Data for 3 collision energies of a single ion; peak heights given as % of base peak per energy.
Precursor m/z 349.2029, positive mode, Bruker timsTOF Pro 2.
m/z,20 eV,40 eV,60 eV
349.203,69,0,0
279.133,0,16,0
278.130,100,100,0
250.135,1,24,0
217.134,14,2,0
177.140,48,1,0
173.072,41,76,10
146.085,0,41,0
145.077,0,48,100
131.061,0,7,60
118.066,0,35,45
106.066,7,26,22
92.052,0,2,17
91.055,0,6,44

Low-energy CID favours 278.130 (C17H16N3O+), whereas high-energy CID favours 145.077 (C9H9N2+).
1. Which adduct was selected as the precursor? [M+H]+
2. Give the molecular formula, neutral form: C21H24N4O
3. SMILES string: C(=O)(Cn1c(C)nc2ccccc21)Nc1ccccc1CN1CCCC1
